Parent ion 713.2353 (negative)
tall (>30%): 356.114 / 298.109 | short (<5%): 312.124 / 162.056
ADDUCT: [2M-H]-
FORMULA: C19H19NO6
FRAGMENTS: 356.114 C19H18NO6-; 298.109 C17H16NO4-
RDBE: 11
NAME: 2-[4-(8-methoxy-2,3,4,5-tetrahydro-1,4-benzoxazepine-4-carbonyl)phenoxy]acetic acid
SMILES: COc1ccc2c(c1)OCCN(C(=O)c1ccc(OCC(=O)O)cc1)C2
INSTRUMENT: Bruker timsTOF Pro 2
COLLISION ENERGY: 40 eV
CCS: 250.9
